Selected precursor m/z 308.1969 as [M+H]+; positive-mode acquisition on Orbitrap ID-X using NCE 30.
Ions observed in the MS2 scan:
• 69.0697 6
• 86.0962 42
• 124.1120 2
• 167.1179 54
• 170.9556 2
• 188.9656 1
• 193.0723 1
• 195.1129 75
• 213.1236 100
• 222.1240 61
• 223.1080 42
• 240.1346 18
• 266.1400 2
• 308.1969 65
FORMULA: C16H25N3O3
SMILES: CC1CCCCC12NC(=O)N(CC(=O)NC1CCCC1)C2=O
NAME: N-cyclopentyl-2-(6-methyl-2,4-dioxo-1,3-diazaspiro(4.5)decan-3-yl)acetamide
